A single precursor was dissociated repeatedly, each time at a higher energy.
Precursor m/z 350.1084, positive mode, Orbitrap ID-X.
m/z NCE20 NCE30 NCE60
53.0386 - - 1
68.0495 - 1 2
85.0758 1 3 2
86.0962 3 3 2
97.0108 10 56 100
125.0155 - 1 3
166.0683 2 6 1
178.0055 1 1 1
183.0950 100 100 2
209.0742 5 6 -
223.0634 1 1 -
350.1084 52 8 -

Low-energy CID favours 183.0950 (C9H15N2S+), whereas high-energy CID favours 97.0108 (C5H5S+).
{"adduct": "[M+H]+", "fragments": "183.0950 C9H15N2S+, 97.0108 C5H5S+", "formula": "C17H20ClN3OS", "smiles": "c1cc(Cl)ccc1CNC(=O)NC1CCN(Cc2ccsc2)C1", "name": "1-[(4-chlorophenyl)methyl]-3-{1-[(thiophen-3-yl)methyl]pyrrolidin-3-yl}urea"}
